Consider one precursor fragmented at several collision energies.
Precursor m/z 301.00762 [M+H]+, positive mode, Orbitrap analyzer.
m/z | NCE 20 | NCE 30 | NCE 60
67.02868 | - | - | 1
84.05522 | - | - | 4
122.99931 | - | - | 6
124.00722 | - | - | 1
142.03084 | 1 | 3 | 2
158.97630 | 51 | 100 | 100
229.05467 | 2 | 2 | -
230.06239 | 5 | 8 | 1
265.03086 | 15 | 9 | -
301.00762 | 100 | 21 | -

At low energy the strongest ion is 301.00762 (C11H11Cl2N4S+), but at high energy 158.97630 (C7H5Cl2+) outgrows it.
Fragments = 265.03086 C11H10ClN4S+; 158.97630 C7H5Cl2+
Formula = C11H10Cl2N4S
Smiles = Nc1cc(N)nc(SCc2ccc(Cl)c(Cl)c2)n1
